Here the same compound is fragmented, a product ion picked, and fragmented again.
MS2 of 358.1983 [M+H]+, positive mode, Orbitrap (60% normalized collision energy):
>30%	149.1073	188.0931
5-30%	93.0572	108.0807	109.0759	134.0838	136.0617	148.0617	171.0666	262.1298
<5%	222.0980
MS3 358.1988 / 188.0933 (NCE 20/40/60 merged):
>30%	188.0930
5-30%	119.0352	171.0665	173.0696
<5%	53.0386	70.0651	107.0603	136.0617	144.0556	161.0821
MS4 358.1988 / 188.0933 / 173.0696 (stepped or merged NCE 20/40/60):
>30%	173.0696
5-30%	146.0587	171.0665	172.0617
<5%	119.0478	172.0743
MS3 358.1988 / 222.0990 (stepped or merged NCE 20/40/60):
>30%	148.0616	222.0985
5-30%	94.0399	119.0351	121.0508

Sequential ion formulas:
C17H24N7O2+, minus C8H14N2O2 gives C9H10N5+, minus CH3 gives C8H7N5+
C17H24N7O2+, minus C8H12N2 gives C9H12N5O2+
Neutral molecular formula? C17H23N7O2. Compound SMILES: Cc1n[nH]c(C)c1C1CCCN1c1ncnc2c1ncn2C(CO)CO.
